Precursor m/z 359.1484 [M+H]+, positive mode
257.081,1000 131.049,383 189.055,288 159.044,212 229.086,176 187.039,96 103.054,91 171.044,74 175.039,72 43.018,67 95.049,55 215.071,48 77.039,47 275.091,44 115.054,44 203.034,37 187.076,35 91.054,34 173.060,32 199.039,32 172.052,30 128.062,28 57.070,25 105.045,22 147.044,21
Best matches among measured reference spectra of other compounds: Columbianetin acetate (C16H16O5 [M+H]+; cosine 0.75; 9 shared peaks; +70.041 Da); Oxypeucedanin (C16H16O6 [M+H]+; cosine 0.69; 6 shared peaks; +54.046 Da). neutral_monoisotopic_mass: 358.1416. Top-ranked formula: C20H22O6. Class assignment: Coumarins and derivatives. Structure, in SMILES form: C=C1COC(c2c(OC)ccc3ccc(=O)oc23)C1OC(=O)CC(C)C. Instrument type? Orbitrap ID-X, MSn scans merged into one pseudo-MS2. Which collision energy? NCE 15/20/40/60 merged.
